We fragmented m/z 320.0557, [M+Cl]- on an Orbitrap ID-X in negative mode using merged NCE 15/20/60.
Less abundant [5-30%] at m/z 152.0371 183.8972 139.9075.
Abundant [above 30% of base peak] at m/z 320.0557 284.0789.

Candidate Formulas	C9H16FNO8 (+1.1 ppm), C10H15ClF3N3O (+2.5 ppm), C9H15F3N3O2P (+3.2 ppm), C10H12FN5O4 (-3.6 ppm); 13 CHNOPSFCl formulas within 5 ppm
Formula	C10H12FN5O4
Fragments	284.0789 C10H11FN5O4-
Rdbe	7
Class	Nucleosides, nucleotides, and analogues > Purine nucleosides
Smiles	Nc1nc(F)nc2c1ncn2C1OC(CO)C(O)C1O
Name	Fludarabine
